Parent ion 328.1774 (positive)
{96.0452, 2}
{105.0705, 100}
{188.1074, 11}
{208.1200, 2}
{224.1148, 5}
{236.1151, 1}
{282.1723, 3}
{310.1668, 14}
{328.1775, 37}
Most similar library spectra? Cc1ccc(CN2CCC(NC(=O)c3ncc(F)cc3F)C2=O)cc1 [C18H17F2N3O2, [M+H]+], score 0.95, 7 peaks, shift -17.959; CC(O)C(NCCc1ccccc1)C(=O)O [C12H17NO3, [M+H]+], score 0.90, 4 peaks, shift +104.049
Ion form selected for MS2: [M+H]+
Molecular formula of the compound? C17H21N5O2
Looking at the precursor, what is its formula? C17H22N5O2+
Assign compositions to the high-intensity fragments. 310.1668 C17H20N5O+; 224.1148 C9H14N5O2+; 188.1074 C12H14NO+; 105.0705 C8H9+
What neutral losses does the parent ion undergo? H2O (water) to 310.1668
Q: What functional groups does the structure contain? amide; lactam; benzene ring
Inferred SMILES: CCn1ncc(C(=O)NC2CCN(Cc3ccc(C)cc3)C2=O)n1
So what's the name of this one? 2-ethyl-N-{1-[(4-methylphenyl)methyl]-2-oxopyrrolidin-3-yl}-2H-1,2,3-triazole-4-carboxamide
Instrument: Bruker timsTOF Pro 2
Which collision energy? 20 eV
Collision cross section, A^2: 183.9
